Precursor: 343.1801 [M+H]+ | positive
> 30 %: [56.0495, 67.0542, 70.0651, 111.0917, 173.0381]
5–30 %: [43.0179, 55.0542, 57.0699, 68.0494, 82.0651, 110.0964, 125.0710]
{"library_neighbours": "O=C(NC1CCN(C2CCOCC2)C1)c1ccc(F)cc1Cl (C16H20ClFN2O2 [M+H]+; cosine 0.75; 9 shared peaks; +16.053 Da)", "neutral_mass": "342.1726", "candidate_formulas": "C15H26N4O3S (+0.8 ppm), C13H28FN2O5P (+2.4 ppm), C17H27ClF4 (-2.7 ppm), C13H31N2O4PS (-4.1 ppm), C14H30O7S (+4.7 ppm); 23 CHNOPSFCl formulas within 5 ppm", "formula": "C15H26N4O3S", "fragments": "173.0381 C6H9N2O2S+, 111.0917 C6H11N2+, 56.0495 C3H6N+", "diagnostic_ions": "70.0651 = pyrrolinium (proline/pyrrolidine immonium); 57.0699 = butyl cation", "rdbe": "5", "smiles": "Cc1nn(C)c(C)c1S(=O)(=O)NC1CCN(C2CCOCC2)C1", "instrument": "Orbitrap ID-X", "collision_energy": "NCE 60%"}
